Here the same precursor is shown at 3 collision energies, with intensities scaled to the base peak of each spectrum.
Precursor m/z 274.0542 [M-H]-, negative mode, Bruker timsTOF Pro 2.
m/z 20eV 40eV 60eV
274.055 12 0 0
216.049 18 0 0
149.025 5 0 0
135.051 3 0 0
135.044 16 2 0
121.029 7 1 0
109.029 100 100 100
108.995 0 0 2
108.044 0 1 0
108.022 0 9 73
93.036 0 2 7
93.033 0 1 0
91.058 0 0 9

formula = C14H13NO3S
smiles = c1ccsc1CNC(=O)C1COc2ccccc2O1
